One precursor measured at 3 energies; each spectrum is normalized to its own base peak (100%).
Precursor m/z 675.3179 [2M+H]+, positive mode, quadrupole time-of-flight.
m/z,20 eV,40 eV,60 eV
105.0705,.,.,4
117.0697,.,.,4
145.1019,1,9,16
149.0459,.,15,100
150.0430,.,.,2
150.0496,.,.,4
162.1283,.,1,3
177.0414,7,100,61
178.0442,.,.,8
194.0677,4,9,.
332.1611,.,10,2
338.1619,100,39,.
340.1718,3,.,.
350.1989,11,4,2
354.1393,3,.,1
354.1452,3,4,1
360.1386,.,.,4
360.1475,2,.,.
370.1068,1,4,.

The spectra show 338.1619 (C18H20N5O2+) as the strongest signal at low energy, with 149.0459 (C6H5N4O+) taking its place at high energy.
fragments: 338.1619 C18H20N5O2+; 177.0414 C7H5N4O2+; 149.0459 C6H5N4O+; 145.1019 C11H13+
formula: C18H19N5O2
smiles: CC1(C)CN(C(=O)Cn2ncn3nccc3c2=O)C1c1ccccc1
name: 5-[2-(3,3-dimethyl-2-phenylazetidin-1-yl)-2-oxoethyl]-4H,5H-pyrazolo[1,5-d][1,2,4]triazin-4-one
